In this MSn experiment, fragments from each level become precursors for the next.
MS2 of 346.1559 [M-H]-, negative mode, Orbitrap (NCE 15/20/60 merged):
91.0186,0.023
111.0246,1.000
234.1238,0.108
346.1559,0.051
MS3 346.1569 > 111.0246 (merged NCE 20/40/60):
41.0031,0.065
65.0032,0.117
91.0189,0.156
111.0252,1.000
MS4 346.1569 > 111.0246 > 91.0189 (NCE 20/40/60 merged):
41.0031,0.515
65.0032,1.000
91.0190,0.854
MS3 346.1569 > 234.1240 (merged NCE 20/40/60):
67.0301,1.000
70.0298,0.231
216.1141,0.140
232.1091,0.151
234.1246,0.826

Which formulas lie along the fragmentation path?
C18H21FN3O3- -(C12H17N3O2)-> C6H4FO- -(FH)-> C6H3O-
C18H21FN3O3- -(C6H5FO)-> C12H16N3O2-
formula: C18H22FN3O3
smiles: O=C(CCOc1ccccc1F)NC1CC(Cn2ccnc2)CC1O
